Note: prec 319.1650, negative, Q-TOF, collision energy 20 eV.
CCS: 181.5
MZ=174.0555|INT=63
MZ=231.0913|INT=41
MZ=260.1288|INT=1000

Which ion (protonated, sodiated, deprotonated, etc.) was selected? [M-H]-. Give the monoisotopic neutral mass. 320.1736. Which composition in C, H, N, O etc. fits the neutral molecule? C17H24N2O4. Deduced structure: C(N)(=O)CC1(O)CCCN(C(=O)Cc2ccc(OCC)cc2)C1.
